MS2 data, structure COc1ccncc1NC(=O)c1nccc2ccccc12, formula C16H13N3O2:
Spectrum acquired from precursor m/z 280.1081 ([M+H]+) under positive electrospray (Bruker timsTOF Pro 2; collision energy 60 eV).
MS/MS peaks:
151.051 (58, C7H7N2O2+), 136.028 (100, C6H4N2O2+), 130.066 (53, C9H8N+), 128.050 (9, C9H6N+), 123.055 (17, C6H7N2O+), 108.033 (50, C5H4N2O+), 103.055 (29), 95.061 (11, C5H7N2+), 94.029 (19, C5H4NO+), 82.029 (7), 80.037 (15, C4H4N2+), 77.039 (15, C6H5+)
Collision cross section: 164.7
